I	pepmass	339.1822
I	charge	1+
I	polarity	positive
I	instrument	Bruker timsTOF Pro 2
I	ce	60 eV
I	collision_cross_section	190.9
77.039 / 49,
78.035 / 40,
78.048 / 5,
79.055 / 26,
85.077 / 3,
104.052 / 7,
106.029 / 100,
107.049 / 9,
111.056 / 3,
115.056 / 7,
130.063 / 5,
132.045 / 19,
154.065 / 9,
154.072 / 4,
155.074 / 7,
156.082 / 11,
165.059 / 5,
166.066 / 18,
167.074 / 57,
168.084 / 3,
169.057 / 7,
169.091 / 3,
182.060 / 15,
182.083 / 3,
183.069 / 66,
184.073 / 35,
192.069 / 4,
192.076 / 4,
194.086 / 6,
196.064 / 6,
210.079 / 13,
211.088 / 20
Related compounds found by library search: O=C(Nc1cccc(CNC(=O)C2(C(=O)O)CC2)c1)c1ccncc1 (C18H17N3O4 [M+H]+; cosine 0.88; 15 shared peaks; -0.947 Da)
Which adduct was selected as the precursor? [M+H]+
Formulas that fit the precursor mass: C14H25F3N4S (-0.8 ppm), C19H22N4O2 (+1.9 ppm), C14H22F4N4O (+5.8 ppm); 39 CHNOPSFCl formulas within 10 ppm
Based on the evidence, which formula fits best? C19H22N4O2
Molecular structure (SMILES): CC(=O)N1CCN(Cc2cccc(NC(=O)c3ccncc3)c2)CC1
